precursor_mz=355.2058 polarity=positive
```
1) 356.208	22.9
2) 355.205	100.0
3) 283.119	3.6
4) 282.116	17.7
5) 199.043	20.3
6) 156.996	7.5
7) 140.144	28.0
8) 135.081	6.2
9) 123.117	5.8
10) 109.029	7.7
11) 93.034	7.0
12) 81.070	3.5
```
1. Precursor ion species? [M+H]+
2. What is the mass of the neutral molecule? 354.1977
3. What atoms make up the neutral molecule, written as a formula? C18H30N2O3S
4. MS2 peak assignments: 282.116 C14H20NO3S+, 199.043 C9H11O3S+, 156.996 C6H5O3S+, 140.144 C9H18N+, 135.081 C9H11O+, 123.117 C9H15+, 93.034 C6H5O+, 81.070 C6H9+
5. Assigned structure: CCCOc1ccc(S(=O)(=O)NC2CC(C)(C)NC(C)(C)C2)cc1
6. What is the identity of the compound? 4-propoxy-N-(2,2,6,6-tetramethylpiperidin-4-yl)benzene-1-sulfonamide
7. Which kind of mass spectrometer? Bruker timsTOF Pro 2
8. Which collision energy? 20/40/60 eV combined
9. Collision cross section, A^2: 190.3
